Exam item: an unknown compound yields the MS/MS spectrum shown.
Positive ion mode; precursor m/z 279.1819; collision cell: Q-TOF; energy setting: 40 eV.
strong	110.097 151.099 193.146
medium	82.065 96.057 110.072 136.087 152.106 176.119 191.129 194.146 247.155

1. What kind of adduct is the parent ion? [M+H]+
2. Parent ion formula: C14H23N4O2+
3. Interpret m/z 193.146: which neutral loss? C4H6O2
4. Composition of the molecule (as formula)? C14H22N4O2
5. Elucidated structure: COC(C)C(=O)N1CCC(c2nncn2C2CC2)CC1
